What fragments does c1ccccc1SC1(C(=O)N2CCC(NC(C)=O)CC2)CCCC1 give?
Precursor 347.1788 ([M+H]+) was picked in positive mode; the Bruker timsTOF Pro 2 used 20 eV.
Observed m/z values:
143.1182,0.16
177.0737,1.00
179.0705,0.06
237.1597,0.04
347.1794,0.09
